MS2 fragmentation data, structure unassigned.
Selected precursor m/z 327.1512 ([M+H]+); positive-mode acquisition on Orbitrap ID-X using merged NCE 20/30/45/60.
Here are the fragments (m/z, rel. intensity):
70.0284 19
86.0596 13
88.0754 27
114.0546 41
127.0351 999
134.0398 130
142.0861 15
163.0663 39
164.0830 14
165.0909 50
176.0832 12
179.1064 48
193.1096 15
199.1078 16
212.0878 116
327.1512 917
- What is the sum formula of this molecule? C16H20F2N2O3
- Moieties: amide, tertiary amine, benzene ring, morpholine, aryl fluoride
- Best-matching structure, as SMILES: O=C(C1CN(Cc2ccc(F)c(F)c2)CCO1)N1CCOCC1
- Identified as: 4-[(3,4-difluorophenyl)methyl]-2-(morpholine-4-carbonyl)morpholine
